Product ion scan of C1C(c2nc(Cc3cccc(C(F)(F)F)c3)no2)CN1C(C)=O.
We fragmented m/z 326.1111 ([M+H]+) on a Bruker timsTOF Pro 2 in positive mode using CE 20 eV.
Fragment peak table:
159.042|5; 235.069|4; 244.089|8; 255.075|31; 264.095|7; 284.101|12; 306.106|100; 326.112|19
Ion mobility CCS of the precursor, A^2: 166.0
